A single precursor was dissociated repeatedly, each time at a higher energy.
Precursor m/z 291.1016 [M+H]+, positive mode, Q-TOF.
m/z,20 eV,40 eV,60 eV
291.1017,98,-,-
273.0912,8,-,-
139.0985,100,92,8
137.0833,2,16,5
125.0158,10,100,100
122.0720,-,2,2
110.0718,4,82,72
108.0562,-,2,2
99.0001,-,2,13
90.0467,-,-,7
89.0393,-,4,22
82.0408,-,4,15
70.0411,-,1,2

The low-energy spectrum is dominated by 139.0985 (C6H11N4+), the high-energy spectrum by 125.0158 (C7H6Cl+).
Question: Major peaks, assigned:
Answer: 139.0985 C6H11N4+; 125.0158 C7H6Cl+; 110.0718 C5H8N3+; 89.0393 C7H5+; 82.0408 C3H4N3+
Question: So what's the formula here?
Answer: C14H15ClN4O
Question: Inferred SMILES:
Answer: O=C(Cc1ccc(Cl)cc1)N1CCC(c2nnc[nH]2)C1
Question: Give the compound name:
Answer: 2-(4-chlorophenyl)-1-[3-(4H-1,2,4-triazol-3-yl)pyrrolidin-1-yl]ethan-1-one
